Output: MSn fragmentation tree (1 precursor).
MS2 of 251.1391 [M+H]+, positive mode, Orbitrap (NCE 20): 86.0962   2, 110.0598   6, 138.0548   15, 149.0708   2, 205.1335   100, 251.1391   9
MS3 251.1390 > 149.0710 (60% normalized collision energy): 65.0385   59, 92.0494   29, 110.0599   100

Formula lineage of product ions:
C13H19N2O3+ -(C5H10O2)-> C8H9N2O+
Proposed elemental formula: C13H18N2O3
Top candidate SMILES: Cc1cccnc1C(=O)NC(CC(C)C)C(=O)O
